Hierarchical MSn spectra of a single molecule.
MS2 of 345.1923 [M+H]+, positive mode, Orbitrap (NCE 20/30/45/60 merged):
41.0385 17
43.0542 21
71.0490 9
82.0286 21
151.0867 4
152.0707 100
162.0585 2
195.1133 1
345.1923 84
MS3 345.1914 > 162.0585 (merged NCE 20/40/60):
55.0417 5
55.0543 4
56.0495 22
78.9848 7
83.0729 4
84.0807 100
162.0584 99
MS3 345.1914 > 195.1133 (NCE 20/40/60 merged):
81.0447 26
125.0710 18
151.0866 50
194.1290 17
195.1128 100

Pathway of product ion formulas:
C18H25N4O3+ -(C8H10N2O)-> C10H15N2O2+
{"formula": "C18H24N4O3", "smiles": "COc1ccnc(N2CCN(C(=O)c3c(C)noc3C(C)C)CC2)c1"}
